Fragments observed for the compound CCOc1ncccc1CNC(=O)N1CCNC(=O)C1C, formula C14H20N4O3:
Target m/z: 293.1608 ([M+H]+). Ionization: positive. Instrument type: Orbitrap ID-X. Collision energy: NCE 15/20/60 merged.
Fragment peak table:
['44.0494': 5 C2H6N+ / '53.0384': 2 C4H5+ / '70.0649': 3 C4H8N+ / '80.0492': 27 C5H6N+ / '87.0916': 3 C4H11N2+ / '96.0441': 6 C5H6NO+ / '108.0442': 52 C6H6NO+ / '110.0599': 11 C6H8NO+ / '113.0708': 7 C5H9N2O+ / '124.0758': 3 C7H10NO+ / '136.0758': 100 C8H10NO+ / '293.1617': 9 C14H21N4O3+]
